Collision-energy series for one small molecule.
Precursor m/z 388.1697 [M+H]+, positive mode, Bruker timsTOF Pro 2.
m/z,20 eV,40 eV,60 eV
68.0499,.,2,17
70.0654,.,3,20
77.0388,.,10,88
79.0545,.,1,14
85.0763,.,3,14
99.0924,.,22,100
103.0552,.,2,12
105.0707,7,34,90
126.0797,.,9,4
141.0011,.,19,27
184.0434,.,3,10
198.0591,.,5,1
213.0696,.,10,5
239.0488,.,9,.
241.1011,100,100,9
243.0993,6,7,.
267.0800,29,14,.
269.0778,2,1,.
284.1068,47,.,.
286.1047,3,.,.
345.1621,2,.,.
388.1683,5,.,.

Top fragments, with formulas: 267.0800 C12H15N2O3S+, 184.0434 C8H10NO2S+, 141.0011 C6H5O2S+, 105.0707 C8H9+, 103.0552 C8H7+, 99.0924 C5H11N2+, 85.0763 C4H9N2+, 79.0545 C6H7+. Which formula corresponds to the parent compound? C20H25N3O3S. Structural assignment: CC(NC(=O)N1CCCN(S(=O)(=O)c2ccccc2)CC1)c1ccccc1. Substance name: 4-(benzenesulfonyl)-N-(1-phenylethyl)-1,4-diazepane-1-carboxamide.
